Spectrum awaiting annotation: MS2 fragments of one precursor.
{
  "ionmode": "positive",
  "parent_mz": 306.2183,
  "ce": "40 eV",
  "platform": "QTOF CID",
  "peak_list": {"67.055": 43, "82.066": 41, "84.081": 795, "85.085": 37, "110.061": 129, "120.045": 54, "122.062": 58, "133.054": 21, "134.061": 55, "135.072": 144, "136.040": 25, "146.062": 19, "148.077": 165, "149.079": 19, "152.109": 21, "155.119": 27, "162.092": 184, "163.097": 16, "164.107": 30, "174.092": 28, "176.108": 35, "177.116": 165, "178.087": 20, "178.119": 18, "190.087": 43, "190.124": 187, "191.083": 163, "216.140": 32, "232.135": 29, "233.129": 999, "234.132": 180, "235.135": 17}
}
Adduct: [M+H]+
Formula: C17H27N3O2
Smiles: CCCOc1cccc(NC2CCN(C(=O)NCC)CC2)c1
